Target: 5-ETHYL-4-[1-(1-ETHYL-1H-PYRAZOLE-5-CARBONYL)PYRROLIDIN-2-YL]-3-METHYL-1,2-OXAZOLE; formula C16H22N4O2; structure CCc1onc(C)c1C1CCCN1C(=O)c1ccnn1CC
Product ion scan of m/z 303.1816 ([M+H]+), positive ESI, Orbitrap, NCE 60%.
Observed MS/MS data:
43.0177 (13) 70.0648 (40) 81.0695 (4) 94.0648 (25) 95.0236 (100) 113.0342 (30) 122.0961 (12) 123.0550 (76)
